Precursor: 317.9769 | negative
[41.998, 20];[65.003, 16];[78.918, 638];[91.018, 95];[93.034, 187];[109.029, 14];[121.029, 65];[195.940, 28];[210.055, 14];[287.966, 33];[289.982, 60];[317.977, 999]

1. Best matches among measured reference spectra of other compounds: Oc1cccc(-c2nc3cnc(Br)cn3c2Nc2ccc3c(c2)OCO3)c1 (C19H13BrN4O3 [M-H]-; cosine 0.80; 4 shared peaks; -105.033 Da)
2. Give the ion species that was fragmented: [M-H]-
3. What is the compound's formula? C14H10BrNO3
4. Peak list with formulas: 93.034 C6H5O-, 91.018 C6H3O-, 78.918 Br-
5. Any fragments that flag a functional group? 78.918 = bromide
6. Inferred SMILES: O=C(Nc1cccc(Br)c1)c1ccc2c(c1)OCO2
7. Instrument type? Orbitrap ID-X
8. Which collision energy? NCE 20/45/60 merged
